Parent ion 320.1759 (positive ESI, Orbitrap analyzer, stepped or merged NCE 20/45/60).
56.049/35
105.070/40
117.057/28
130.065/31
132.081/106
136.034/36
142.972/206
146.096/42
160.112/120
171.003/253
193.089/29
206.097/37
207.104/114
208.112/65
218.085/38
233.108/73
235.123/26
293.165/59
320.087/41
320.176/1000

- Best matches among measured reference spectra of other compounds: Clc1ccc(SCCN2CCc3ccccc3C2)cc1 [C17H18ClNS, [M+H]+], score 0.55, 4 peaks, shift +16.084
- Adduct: [M+H]+
- Mass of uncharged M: 319.1685
- Candidate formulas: C20H21N3O (+0.5 ppm), C10H19F2N9O (+1.8 ppm), C9H24ClF2N7O (-4.0 ppm), C15H21F4N3 (+4.6 ppm), C18H26NO2P (-4.7 ppm); 11 CHNOPSFCl formulas within 5 ppm
- Formula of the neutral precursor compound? C20H21N3O
- Which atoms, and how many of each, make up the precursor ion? C20H22N3O+
- Peak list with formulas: 233.108 C16H13N2+; 218.085 C15H10N2+; 56.049 C3H6N+
- So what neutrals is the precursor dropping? C4H9NO (morpholine) to 233.108
- Functional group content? benzene ring, morpholine, pyrazole
- Top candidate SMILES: Cc1ccc(-c2cn(-c3ccccc3)nc2N2CCOCC2)cc1
